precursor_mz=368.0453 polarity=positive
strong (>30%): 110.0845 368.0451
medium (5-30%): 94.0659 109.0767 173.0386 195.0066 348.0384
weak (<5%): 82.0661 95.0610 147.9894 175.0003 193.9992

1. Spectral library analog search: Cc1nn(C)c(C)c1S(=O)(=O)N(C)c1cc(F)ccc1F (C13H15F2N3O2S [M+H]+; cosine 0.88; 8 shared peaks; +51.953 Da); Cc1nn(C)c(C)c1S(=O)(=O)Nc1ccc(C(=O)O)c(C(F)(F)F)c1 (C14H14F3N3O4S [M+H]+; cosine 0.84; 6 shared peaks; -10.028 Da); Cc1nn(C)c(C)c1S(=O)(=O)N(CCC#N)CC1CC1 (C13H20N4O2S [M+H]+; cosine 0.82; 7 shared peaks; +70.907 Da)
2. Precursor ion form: [M+H]+
3. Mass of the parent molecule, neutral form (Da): 367.0369
4. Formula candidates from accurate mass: C14H16Cl2FNO5 (-2.5 ppm), C13H13ClF3N3O2S (+3.0 ppm), C16H12ClF2N3OS (+6.1 ppm); 148 CHNOPSFCl formulas within 10 ppm
5. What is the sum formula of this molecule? C13H13ClF3N3O2S
6. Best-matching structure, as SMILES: Cn1nc(C)c(S(=O)(=O)Nc2ccc(Cl)cc2C(F)(F)F)c1C
7. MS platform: Bruker timsTOF Pro 2
8. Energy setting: stepped 20/40/60 eV
9. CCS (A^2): 171.6
